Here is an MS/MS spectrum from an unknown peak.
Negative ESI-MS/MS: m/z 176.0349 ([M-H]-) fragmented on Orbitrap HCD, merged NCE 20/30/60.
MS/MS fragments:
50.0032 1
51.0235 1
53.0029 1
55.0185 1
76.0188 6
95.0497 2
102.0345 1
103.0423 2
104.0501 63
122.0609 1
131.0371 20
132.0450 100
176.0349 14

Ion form [M-H]-; neutral M computed as 176.0349 + 1.0073 = 177.0422.
Formula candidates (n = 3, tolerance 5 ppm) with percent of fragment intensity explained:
C7H9F2NS -1.1 ppm, 37%
C9H7NO3 -2.4 ppm, 99%
C4H8ClN5O +2.5 ppm, 2%
C9H7NO3 accounts for m/z 132.0450 as C8H6NO-, something the runner-up C7H9F2NS cannot do.
Selected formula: C9H7NO3 (error -2.4 ppm, RDBE 7).
Formulas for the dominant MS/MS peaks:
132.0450 C8H6NO-, loss of carbon dioxide (CO2)
131.0371 C8H5NO-, loss of CHO2
104.0501 C7H6N-, loss of C2O3
76.0188 C5H2N-, loss of C4H4O3
Bond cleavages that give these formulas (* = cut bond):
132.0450 *c1ccc(-c2ccco2)[nH]1
131.0371 *c1ccc(-c2ccco2)[nH]1
Best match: O=C(O)c1ccc(-c2ccco2)[nH]1 [C9H7NO3]
